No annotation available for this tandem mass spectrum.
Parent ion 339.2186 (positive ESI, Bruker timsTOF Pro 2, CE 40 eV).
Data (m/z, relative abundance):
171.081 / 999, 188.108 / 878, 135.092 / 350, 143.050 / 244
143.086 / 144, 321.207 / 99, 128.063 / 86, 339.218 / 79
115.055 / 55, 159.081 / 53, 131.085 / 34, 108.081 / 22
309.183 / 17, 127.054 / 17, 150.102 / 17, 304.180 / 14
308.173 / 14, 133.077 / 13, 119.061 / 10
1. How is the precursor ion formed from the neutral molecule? [M+H]+
2. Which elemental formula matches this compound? C20H26N4O
3. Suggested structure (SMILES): CN(C)c1ccnc(CNC(=O)c2ccc3c(c2)C(CN)CCC3)c1
